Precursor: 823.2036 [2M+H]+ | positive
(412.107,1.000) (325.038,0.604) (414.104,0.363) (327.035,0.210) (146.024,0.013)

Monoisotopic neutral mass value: 411.0986
Elemental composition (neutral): C21H18ClN3O4
Compound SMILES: O=C(Nc1cccc(C(=O)N2CCOCC2)c1)c1cc(-c2cccc(Cl)c2)no1
Instrument: Bruker timsTOF Pro 2
Energy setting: stepped 20/40/60 eV
Collision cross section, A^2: 284.8
